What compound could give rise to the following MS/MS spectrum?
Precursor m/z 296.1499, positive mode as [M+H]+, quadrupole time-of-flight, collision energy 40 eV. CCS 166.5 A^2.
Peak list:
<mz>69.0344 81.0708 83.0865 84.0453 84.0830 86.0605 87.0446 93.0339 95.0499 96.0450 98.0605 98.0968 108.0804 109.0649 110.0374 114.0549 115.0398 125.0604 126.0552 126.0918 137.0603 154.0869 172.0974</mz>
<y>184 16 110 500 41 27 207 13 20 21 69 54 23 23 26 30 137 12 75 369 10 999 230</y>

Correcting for [M+H]+, the parent compound comes out at 296.1499 - 1.0073 = 295.1426 Da.
Got 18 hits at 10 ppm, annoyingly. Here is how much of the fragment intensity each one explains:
C8H21N7O3S -0.1 ppm, 98%
C15H21NO5 +2.2 ppm, 99%
C9H22N5O4P +5.7 ppm, 98%
C8H18FN7O4 +7.4 ppm, 98%
Most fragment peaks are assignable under C15H21NO5, so it is kept (+2.2 ppm, RDBE 6).
Sub-formulas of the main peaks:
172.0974 C8H14NO3+, loss of C7H8O2
154.0869 C8H12NO2+, loss of C7H10O3
126.0918 C7H12NO+, loss of C8H10O4
126.0552 C6H8NO2+, loss of C9H14O3
115.0398 C5H7O3+, loss of C10H15NO2
98.0605 C5H8NO+, loss of C10H14O4
87.0446 C4H7O2+, loss of C11H15NO3
84.0453 C4H6NO+, loss of C11H16O4
69.0344 C4H5O+, loss of C11H17NO4
The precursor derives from 3-{[2-(2-methoxyphenoxy)propyl]carbamoyl}-3-methylpropanoic acid (C15H21NO5), SMILES COc1ccccc1OC(C)CNC(=O)C(C)CC(=O)O.
